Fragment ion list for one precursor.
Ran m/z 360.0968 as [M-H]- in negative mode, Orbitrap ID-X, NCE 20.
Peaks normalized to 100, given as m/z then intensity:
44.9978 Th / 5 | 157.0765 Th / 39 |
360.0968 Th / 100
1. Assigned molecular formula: C18H14F3N3O2
2. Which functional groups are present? amide; benzene ring; pyrazole; aryl fluoride
3. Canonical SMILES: Cc1cc(C(=O)Nc2ccc(OC(F)F)c(F)c2)nn1-c1ccccc1
